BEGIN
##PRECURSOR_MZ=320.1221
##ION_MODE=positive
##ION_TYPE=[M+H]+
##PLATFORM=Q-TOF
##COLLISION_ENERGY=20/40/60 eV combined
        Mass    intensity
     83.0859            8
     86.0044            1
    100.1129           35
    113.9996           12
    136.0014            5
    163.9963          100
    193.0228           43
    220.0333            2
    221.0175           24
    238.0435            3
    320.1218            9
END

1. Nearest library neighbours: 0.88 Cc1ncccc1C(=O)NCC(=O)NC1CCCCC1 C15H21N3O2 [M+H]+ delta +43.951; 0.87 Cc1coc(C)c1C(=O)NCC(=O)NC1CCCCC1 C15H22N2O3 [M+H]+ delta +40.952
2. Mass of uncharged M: 319.1144
3. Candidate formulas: C13H16F3N3O3 (+1.4 ppm), C11H21F3NO4P (-3.8 ppm), C10H17N5O7 (+6.3 ppm), C16H21N3S2 (-9.0 ppm); 49 CHNOPSFCl formulas within 10 ppm
4. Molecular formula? C13H16F3N3O3
5. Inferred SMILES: O=C(CNC(=O)c1ncoc1C(F)(F)F)NC1CCCCC1
